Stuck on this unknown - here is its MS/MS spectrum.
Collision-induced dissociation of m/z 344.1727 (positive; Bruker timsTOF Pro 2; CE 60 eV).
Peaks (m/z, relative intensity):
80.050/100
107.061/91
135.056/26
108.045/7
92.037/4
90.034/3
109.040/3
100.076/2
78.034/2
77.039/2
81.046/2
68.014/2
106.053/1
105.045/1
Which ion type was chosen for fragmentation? [M+H]+. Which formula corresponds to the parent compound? C17H21N5O3. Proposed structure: CC1OCCN(C(=O)c2c[nH]nc2C2CC2)C1c1nc(C2CC2)no1.
